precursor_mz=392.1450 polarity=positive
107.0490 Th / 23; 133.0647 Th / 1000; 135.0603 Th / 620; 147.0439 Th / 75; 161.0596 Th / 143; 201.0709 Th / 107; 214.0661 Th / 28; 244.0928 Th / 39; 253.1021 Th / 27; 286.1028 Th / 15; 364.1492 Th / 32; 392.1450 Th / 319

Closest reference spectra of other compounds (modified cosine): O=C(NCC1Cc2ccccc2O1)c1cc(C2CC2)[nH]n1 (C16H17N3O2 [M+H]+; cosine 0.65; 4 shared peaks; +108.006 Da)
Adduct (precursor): [M+H-H2O]+
How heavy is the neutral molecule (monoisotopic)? 409.1489
Give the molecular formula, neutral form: C24H21F2NO3
Which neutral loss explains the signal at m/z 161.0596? C14H11F2N
How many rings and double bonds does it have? 14
Assign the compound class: Organoheterocyclic compounds > Lactams > Beta lactams
2D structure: O=C1C(CCC(O)c2ccc(F)cc2)C(c2ccc(O)cc2)N1c1ccc(F)cc1
Structure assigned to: 1-(4-Fluorophenyl)-3-(3-(4-fluorophenyl)-3-hydroxypropyl)-4-(4-hydroxyphenyl)azetidin-2-one
Instrument: Orbitrap ID-X
Energy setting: NCE 20
